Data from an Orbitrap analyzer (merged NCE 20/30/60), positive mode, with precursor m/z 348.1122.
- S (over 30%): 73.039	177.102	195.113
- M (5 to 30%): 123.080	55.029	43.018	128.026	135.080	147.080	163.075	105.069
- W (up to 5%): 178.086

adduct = [M+H]+
formula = C17H18ClN3O3
smiles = Cc1cccc(OCC(=O)NNC(=O)Nc2cccc(Cl)c2)c1C
